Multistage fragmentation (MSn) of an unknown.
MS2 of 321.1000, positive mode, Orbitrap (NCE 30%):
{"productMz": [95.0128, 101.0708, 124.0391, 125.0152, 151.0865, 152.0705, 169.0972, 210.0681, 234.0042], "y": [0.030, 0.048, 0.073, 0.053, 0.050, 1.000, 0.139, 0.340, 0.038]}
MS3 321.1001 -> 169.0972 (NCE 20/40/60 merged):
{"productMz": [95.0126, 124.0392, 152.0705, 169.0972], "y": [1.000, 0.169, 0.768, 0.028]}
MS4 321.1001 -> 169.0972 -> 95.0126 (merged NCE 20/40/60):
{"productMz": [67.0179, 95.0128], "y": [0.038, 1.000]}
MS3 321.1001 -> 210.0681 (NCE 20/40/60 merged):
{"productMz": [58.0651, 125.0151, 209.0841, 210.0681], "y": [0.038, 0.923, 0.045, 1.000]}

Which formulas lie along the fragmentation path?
C16H18ClN2O3+ -(C8H5ClO)-> C8H13N2O2+ -(C3H10N2)-> C5H3O2+
C16H18ClN2O3+ -(C5H5NO2)-> C11H13ClNO+
ADDUCT	[M+H]+
FORMULA	C16H17ClN2O3
SMILES	c1cc(Cl)ccc1CC(=O)NCCCNC(=O)c1ccco1
